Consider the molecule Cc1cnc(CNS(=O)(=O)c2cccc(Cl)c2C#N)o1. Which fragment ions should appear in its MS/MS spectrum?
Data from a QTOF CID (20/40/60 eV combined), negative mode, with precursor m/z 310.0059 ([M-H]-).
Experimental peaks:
82.031:100 135.996:5 214.968:6 239.960:2 246.045:11 310.007:95
CCS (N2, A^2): 162.1
